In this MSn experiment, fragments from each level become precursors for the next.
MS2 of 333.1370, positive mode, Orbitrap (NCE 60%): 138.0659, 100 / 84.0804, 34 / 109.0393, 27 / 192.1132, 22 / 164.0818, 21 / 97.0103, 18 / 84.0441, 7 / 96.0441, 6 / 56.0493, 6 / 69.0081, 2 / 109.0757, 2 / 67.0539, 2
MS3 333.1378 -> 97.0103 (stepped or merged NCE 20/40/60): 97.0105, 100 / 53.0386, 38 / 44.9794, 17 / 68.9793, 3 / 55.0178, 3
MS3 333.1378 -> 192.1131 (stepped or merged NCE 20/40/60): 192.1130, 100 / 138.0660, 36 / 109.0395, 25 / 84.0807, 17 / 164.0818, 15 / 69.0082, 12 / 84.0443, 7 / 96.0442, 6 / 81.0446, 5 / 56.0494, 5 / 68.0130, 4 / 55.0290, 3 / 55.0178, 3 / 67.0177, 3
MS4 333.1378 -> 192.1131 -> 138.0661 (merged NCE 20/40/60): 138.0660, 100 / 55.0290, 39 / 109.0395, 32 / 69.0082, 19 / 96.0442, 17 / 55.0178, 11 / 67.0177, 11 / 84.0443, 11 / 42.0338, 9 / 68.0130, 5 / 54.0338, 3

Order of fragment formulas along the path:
C16H21N4O2S+ -(C11H16N4O2)-> C5H5S+
C16H21N4O2S+ -(C6H7NOS)-> C10H14N3O+ -(C4H6)-> C6H8N3O+
- What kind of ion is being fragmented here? [M+H]+
- Composition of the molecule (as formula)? C16H20N4O2S
- Which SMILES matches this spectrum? Cc1cc(=O)nc(N2CCC(NC(=O)Cc3cccs3)CC2)[nH]1
